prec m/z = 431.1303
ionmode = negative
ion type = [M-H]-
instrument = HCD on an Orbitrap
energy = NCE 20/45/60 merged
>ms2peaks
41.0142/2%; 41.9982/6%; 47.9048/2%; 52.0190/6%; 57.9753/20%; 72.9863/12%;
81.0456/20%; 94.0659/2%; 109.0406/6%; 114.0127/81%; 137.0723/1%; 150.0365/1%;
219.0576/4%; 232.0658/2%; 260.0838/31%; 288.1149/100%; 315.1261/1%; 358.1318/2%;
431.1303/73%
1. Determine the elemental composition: C19H21FN6O3S
2. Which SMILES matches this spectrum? Cc1nnc(NC(=O)CN2CCC3(CC2)NC(=O)N(Cc2ccc(F)cc2)C3=O)s1
